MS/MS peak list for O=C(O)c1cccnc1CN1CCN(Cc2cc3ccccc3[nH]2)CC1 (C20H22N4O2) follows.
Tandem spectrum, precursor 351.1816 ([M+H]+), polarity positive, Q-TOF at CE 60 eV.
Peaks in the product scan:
# mass,I(rel),annotation
77.0393,61,C6H5+
99.0924,59,C5H11N2+
103.0547,138,
124.0396,34,C6H6NO2+
128.0499,33,C9H6N+
130.0656,999,C9H8N+
